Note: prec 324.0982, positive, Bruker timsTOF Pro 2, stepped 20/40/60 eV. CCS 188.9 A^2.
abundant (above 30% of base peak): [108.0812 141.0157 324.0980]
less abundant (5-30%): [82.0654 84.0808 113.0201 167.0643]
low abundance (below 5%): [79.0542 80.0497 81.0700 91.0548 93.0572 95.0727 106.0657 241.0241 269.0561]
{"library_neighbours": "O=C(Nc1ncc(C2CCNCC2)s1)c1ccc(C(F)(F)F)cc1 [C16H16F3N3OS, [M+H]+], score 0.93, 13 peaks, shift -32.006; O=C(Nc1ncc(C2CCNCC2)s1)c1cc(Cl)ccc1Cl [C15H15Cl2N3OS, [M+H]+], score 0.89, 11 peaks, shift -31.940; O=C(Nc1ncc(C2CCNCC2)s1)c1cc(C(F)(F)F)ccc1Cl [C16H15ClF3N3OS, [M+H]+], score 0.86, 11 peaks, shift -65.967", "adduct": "[M+H]+", "formula": "C15H15F2N3OS", "precursor_ion": "C15H16F2N3OS+", "diagnostic_ions": "84.0808 = tetrahydropyridinium (piperidine type)", "smiles": "O=C(Nc1ncc(C2CCNCC2)s1)c1cc(F)cc(F)c1"}
